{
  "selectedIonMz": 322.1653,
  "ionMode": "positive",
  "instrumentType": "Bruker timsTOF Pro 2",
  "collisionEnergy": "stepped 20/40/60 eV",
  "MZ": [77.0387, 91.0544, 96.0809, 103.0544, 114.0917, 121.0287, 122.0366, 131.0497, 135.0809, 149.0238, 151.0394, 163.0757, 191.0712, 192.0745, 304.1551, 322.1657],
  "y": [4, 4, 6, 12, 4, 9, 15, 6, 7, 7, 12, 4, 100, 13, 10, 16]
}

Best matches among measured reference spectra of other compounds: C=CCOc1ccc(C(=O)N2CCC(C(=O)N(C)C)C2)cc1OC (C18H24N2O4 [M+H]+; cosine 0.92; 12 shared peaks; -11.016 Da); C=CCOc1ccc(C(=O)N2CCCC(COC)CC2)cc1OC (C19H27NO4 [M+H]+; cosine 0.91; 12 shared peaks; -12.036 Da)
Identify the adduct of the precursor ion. [M+H]+
Molecular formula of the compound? C17H23NO5
Resolved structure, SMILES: C=CCOc1ccc(C(=O)N2CCCC(O)(CO)C2)cc1OC
